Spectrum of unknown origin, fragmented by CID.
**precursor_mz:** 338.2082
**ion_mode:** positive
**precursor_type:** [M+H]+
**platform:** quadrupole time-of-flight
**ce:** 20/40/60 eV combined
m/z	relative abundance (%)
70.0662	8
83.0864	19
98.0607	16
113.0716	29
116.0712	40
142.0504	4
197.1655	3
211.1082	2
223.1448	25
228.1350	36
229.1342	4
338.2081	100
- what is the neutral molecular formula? C17H27N3O4
- Present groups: carboxylic acid; amide; urea; pyrrolidine
- Give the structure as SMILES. C1CCCC(C(=O)N2CCC(NC(=O)N3CCC(C(=O)O)C3)C2)C1
- Structure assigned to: 1-[(1-cyclohexanecarbonylpyrrolidin-3-yl)carbamoyl]pyrrolidine-3-carboxylic acid
